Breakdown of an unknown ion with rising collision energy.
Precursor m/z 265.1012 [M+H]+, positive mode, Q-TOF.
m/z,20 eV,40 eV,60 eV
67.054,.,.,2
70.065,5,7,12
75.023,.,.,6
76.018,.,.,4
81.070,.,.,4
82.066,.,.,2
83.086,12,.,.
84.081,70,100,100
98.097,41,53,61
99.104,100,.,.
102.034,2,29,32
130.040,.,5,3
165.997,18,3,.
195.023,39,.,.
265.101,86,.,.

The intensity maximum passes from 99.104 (C6H13N+) at low energy to 84.081 (C5H10N+) at high energy.
Formula	C13H16N2O2S
Name	3-[(3-methylpiperidin-1-yl)sulfonyl]benzonitrile
Smiles	CC1CCCN(S(=O)(=O)c2cccc(C#N)c2)C1
